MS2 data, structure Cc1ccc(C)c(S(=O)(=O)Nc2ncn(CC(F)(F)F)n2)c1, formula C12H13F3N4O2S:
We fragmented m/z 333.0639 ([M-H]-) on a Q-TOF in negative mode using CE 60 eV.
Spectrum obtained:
strong (>30%): 66.0086 95.0348 103.9676 105.0702 121.0654 169.0320 209.0394 235.0306
medium (5-30%): 63.9611 68.9946 82.0278 103.0124 130.0659 135.0176 137.0204 151.0196 185.0872 235.0213 249.0441
weak (<5%): 199.1005
